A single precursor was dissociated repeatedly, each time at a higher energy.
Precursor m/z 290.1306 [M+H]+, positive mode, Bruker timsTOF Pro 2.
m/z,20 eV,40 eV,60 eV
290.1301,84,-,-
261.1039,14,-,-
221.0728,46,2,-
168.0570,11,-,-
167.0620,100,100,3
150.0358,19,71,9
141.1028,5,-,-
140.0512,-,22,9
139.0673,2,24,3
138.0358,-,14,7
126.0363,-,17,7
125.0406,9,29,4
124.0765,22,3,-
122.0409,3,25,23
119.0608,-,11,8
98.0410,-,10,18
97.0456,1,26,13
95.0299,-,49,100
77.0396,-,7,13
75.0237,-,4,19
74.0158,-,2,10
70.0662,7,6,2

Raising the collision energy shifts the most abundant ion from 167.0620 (C8H8FN2O+) to 95.0299 (C6H4F+).
Question: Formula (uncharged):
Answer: C15H16FN3O2
Question: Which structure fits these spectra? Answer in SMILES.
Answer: Fc1ccc(OCc2noc(C3CC34CCNC4)n2)cc1
Question: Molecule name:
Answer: 1-{3-[(4-fluorophenoxy)methyl]-1,2,4-oxadiazol-5-yl}-5-azaspiro[2.4]heptane
